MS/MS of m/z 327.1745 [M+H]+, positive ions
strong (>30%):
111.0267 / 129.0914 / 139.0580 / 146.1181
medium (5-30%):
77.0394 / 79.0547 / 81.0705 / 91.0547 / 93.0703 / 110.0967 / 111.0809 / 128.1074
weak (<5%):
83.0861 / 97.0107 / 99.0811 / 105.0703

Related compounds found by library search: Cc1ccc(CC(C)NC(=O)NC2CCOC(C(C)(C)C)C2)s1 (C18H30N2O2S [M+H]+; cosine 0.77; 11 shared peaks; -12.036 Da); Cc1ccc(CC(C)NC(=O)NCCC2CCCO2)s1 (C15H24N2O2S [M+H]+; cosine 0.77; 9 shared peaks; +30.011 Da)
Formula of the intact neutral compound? C16H26N2O3S
Major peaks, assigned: 146.1181 C7H16NO2+, 139.0580 C8H11S+, 129.0914 C7H13O2+, 128.1074 C7H14NO+, 111.0267 C6H7S+
Tentative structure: O=C(NCC1(CO)CCOCC1)NC(C)Cc1ccc(C)s1
Which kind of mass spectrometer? Bruker timsTOF Pro 2
Energy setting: 40 eV
Collision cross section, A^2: 173.2
